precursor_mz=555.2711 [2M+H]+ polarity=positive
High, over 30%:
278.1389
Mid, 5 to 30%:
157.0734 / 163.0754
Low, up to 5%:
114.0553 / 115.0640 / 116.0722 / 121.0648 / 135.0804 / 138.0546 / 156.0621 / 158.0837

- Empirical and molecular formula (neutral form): C15H19NO4
- Key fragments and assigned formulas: 278.1389 C15H20NO4+, 163.0754 C10H11O2+, 157.0734 C7H11NO3+, 135.0804 C9H11O+, 116.0722 C5H10NO2+
- Predicted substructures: carboxylic acid; amide; benzene ring; pyrrolidine
- Structure, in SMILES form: Cc1cccc(C)c1OCC(=O)N1CCC(C(=O)O)C1
- What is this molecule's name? 1-[2-(2,6-dimethylphenoxy)acetyl]pyrrolidine-3-carboxylic acid
- Which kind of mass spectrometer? Bruker timsTOF Pro 2
- Which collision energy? 40 eV
- CCS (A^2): 231.2
